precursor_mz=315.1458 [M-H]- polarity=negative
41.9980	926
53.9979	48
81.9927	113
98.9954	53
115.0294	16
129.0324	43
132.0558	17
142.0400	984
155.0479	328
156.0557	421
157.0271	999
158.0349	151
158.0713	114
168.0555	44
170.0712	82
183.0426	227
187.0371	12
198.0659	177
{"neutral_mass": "316.1535", "formula": "C16H20N4O3", "groups": "lactam; aniline nitrogen; nitrile; carbamate; benzene ring", "smiles": "CC1Nc2cc(C#N)ccc2NC(=O)C1NC(=O)OC(C)(C)C", "instrument": "Orbitrap ID-X", "collision_energy": "NCE 60%"}
